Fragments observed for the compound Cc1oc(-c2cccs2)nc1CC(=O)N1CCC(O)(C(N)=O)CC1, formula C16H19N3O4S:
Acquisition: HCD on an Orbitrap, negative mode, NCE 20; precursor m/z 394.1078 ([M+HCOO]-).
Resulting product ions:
abundant (>30%) | 348.1023,44.9977
less abundant (5-30%) | 143.0821
low abundance (<5%) | 204.0119
